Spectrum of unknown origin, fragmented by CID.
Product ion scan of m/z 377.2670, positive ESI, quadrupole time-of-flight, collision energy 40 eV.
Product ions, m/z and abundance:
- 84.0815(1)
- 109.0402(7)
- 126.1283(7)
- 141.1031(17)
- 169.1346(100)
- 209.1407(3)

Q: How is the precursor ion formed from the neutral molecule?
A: [M+H]+
Q: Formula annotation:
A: C19H32N6O2
Q: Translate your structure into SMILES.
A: CCN1CCCCC1CNC(=O)N1CCC(NC(=O)c2cnn(C)c2)CC1
